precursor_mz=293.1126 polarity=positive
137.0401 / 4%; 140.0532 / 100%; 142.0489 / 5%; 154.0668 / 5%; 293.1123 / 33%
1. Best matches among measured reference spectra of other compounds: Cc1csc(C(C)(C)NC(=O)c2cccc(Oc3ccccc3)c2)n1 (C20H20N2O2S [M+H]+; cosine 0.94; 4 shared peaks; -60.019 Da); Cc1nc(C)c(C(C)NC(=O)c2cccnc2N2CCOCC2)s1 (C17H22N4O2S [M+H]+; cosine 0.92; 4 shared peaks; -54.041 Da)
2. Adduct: [M+H]+
3. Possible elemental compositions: C12H18F2N2O2S (-1.3 ppm), C7H19ClF2N6S (+1.6 ppm), C15H17FN2OS (+2.6 ppm), C10H17F5N2S (+7.1 ppm), C17H15F3O (-7.5 ppm); 39 CHNOPSFCl formulas within 10 ppm
4. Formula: C15H17FN2OS
5. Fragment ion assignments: 154.0668 C8H9FNO+; 140.0532 C7H10NS+; 137.0401 C8H6FO+
6. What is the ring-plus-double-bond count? 8
7. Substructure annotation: amide; benzene ring; thiazole; aryl fluoride
8. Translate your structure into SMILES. Cc1ccc(F)c(C(=O)NCC(C)c2nc(C)cs2)c1
9. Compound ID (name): 2-fluoro-5-methyl-N-[2-(4-methyl-1,3-thiazol-2-yl)propyl]benzamide
10. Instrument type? Bruker timsTOF Pro 2
11. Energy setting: 20 eV
12. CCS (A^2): 165.9
